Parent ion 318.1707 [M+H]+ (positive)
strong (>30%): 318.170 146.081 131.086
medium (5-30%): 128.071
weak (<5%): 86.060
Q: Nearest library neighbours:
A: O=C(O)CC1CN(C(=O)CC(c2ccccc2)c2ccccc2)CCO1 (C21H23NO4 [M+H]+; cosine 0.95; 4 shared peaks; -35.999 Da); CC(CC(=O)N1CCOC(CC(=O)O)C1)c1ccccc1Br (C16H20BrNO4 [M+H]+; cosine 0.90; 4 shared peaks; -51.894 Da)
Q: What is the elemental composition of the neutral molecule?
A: C18H23NO4
Q: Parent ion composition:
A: C18H24NO4+
Q: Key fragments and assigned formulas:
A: 146.081 C6H12NO3+; 131.086 C10H11+; 128.071 C6H10NO2+
Q: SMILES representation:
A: O=C(O)CC1CN(C(=O)CC2CCCc3ccccc32)CCO1
Q: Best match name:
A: 2-{4-[2-(1,2,3,4-tetrahydronaphthalen-1-yl)acetyl]morpholin-2-yl}acetic acid
Q: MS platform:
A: Bruker timsTOF Pro 2
Q: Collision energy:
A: 20 eV
Q: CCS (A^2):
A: 172.0
